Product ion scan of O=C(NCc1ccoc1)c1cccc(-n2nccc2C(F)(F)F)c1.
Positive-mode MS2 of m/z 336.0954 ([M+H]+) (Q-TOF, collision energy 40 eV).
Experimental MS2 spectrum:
mass,Relative %,label
239.0437,100,C11H6F3N2O+
211.0486,70,C10H6F3N2+
81.0344,49,
191.0422,22,
184.0375,8,
116.0509,7,
142.0530,2,C9H6N2+
